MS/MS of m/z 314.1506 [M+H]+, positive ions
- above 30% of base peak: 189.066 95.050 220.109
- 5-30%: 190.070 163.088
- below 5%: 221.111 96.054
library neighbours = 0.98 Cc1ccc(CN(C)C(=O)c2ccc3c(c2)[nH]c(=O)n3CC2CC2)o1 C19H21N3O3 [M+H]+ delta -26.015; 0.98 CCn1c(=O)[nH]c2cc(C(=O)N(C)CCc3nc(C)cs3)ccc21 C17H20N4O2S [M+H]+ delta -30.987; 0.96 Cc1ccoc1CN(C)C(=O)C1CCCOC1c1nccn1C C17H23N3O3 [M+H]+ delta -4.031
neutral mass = 313.1426
formula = C17H19N3O3
rdbe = 10
groups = amide, benzene ring, furan, imidazole
smiles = CCn1c(=O)[nH]c2cc(C(=O)N(C)Cc3ccc(C)o3)ccc21
instrument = Bruker timsTOF Pro 2
collision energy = 20 eV
ccs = 250.9
